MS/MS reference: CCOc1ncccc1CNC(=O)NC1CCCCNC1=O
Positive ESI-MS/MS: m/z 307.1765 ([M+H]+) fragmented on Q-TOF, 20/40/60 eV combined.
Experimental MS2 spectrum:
30-100%: [84.081, 129.102]
5-30%: [80.049, 108.045, 136.077, 155.083]
0-5%: [111.091, 136.073]
Ion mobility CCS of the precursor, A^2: 169.7
